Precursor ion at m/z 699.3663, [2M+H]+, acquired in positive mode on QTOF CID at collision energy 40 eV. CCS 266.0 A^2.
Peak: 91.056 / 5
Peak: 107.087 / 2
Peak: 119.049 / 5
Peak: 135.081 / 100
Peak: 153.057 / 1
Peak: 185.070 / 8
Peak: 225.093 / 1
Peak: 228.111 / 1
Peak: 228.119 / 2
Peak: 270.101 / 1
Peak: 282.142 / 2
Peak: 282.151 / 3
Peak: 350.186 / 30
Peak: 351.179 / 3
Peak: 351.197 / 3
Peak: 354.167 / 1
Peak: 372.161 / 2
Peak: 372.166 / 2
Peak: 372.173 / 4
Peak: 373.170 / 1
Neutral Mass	349.1790
Formula	C21H23N3O2
Fragments	350.186 C21H24N3O2+; 185.070 C11H9N2O+; 135.081 C9H11O+; 119.049 C8H7O+; 91.056 C7H7+
Diagnostic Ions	91.056 = benzyl/tropylium
Rdbe	12
Groups	amide, benzene ring, pyrazole
Smiles	CCOc1ccccc1CN(C)C(=O)c1ccc(Cn2cccn2)cc1
Name	N-[(2-ethoxyphenyl)methyl]-N-methyl-4-[(1H-pyrazol-1-yl)methyl]benzamide
